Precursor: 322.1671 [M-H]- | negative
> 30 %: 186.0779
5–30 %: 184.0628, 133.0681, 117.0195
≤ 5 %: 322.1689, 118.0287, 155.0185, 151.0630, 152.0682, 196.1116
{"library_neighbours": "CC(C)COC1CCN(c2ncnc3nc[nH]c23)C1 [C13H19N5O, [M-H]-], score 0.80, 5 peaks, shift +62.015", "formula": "C18H21N5O", "fragments": "186.0779 C9H8N5-, 184.0628 C9H6N5-, 133.0681 C9H9O-, 117.0195 C5HN4-", "smiles": "c1ccc(CCCOC2CCN(c3ncnc4nc[nH]c34)C2)cc1", "name": "6-[3-(3-phenylpropoxy)pyrrolidin-1-yl]-7H-purine", "instrument": "Bruker timsTOF Pro 2", "collision_energy": "40 eV", "ccs": "179.1"}
